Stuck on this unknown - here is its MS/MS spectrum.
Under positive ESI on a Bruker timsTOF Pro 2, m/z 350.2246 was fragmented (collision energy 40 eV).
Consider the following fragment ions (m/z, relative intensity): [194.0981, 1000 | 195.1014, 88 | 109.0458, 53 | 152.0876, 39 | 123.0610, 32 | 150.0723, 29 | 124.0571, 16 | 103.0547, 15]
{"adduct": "[M+H]+", "formula": "C19H28FN3O2", "smiles": "O=C(C(c1ccccc1F)N1CCOCC1)N1CCCC(C(C)N)C1"}
